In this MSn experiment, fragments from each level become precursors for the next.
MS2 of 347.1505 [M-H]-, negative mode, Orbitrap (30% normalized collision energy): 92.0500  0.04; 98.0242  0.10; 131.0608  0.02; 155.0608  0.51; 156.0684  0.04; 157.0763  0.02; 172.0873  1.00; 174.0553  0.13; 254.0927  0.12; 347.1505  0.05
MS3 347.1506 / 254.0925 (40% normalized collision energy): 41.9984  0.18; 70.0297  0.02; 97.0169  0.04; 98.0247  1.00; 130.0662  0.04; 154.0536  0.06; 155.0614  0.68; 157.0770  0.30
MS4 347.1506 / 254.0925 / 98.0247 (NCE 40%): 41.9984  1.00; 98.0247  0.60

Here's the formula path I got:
C20H19N4O2-, minus C6H7N gives C14H12N3O2-, minus C10H8N2 gives C4H4NO2-
{"formula": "C20H20N4O2", "smiles": "c1ccccc1NC(=O)CCC(=O)NN=Cc1c(C)[nH]c2ccccc12"}
